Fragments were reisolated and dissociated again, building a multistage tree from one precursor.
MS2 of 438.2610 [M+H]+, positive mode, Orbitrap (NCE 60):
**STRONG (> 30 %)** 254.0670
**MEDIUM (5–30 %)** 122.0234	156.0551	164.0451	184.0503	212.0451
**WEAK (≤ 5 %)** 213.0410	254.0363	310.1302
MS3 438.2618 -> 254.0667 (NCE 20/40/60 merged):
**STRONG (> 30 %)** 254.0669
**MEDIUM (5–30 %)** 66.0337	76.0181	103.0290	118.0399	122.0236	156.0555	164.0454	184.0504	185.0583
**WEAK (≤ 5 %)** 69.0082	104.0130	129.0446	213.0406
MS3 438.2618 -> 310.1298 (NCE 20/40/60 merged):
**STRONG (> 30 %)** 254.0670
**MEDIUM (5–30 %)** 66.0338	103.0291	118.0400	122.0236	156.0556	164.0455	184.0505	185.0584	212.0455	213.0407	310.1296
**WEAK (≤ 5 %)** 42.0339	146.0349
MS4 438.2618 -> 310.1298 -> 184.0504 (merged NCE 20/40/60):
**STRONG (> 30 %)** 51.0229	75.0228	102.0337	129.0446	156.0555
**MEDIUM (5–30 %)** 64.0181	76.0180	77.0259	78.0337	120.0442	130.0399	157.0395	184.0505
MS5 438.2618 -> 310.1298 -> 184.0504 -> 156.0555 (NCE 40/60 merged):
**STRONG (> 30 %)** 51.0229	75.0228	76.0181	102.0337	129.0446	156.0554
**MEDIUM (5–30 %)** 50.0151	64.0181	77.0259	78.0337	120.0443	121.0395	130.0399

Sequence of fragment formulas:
C23H32N7O2+ -(C11H24N2)-> C12H8N5O2+
C23H32N7O2+ -(C7H16N2)-> C16H16N5O2+ -(C6H10N2O)-> C10H6N3O+ -(CO)-> C9H6N3+
1. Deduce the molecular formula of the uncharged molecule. C23H31N7O2
2. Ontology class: Organoheterocyclic compounds > Pyridines and derivatives > Pyrazolylpyridines
3. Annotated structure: CCCN1CCN(C(=O)c2cnn(-c3cc(-c4nc(C(C)(C)C)no4)ccn3)c2C)CC1
